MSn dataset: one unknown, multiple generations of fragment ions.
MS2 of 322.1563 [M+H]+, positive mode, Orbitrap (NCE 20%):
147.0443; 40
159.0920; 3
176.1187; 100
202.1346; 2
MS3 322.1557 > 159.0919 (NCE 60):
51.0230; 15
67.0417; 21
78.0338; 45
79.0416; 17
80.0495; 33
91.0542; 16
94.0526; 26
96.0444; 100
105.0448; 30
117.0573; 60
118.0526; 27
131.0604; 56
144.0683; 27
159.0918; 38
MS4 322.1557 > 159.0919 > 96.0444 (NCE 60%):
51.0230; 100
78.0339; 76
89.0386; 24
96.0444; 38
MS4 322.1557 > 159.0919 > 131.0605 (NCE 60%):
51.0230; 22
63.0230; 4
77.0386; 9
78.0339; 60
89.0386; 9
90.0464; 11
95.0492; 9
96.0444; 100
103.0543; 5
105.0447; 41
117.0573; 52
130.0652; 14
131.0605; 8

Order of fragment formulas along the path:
C19H20N3O2+ -(C9H9NO2)-> C10H11N2+ -(C2H4)-> C8H7N2+
Formula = C19H19N3O2
Class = Organoheterocyclic compounds > Diazinanes > Piperazines
Smiles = O=C(C=CN1CC2CC1CN2c1ccccn1)c1ccccc1O
Name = 1-(2-hydroxyphenyl)-3-[5-(pyridin-2-yl)-2,5-diazabicyclo[2.2.1]heptan-2-yl]prop-2-en-1-one
